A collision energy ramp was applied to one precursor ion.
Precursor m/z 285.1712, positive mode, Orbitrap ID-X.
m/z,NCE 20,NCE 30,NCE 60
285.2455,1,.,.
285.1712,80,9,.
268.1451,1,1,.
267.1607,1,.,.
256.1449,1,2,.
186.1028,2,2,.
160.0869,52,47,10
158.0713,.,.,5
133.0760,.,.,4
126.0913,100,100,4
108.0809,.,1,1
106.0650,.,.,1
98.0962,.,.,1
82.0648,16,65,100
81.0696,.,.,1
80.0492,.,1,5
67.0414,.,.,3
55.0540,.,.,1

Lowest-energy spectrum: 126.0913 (C7H12NO+) on top. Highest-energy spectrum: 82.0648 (C5H8N+) on top.
1. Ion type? [M+H]+
2. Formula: C16H20N4O
3. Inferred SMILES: O=C(CCC1CCNC1)Nc1ccc(-n2cccn2)cc1
